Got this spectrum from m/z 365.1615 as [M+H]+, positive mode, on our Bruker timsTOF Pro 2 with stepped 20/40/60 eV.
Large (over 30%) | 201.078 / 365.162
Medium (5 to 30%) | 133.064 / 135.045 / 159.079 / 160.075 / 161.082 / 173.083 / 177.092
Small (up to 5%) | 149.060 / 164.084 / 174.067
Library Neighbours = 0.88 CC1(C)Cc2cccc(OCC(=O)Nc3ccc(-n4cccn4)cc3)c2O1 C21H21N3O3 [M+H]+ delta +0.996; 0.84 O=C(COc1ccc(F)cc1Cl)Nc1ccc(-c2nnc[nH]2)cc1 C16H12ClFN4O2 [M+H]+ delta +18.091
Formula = C20H20N4O3
Smiles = CC1(C)Cc2cccc(OCC(=O)Nc3ccc(-c4nnc[nH]4)cc3)c2O1
